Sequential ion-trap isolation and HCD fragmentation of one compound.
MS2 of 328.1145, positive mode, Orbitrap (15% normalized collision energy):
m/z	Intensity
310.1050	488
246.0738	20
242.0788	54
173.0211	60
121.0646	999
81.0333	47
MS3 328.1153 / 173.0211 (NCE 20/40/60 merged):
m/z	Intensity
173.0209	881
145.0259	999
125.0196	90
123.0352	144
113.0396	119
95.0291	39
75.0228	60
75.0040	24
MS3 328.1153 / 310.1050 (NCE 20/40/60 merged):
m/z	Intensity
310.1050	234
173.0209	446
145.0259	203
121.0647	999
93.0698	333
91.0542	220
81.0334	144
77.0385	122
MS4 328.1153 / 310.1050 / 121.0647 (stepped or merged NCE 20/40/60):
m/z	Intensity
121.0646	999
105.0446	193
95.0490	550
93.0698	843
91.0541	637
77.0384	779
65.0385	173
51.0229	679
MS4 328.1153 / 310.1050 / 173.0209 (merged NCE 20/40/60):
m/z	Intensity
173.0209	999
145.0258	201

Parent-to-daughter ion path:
C16H17F3NO3+, minus C8H13NO2 gives C8H4F3O+
C16H17F3NO3+, minus H2O gives C16H15F3NO2+, minus C8H6F3NO gives C8H9O+
C16H17F3NO3+, minus H2O gives C16H15F3NO2+, minus C8H11NO gives C8H4F3O+
- How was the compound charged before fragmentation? [M+H]+
- Predicted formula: C16H16F3NO3
- Compound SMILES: CC(O)(CNC(=O)c1ccccc1C(F)(F)F)Cc1ccco1
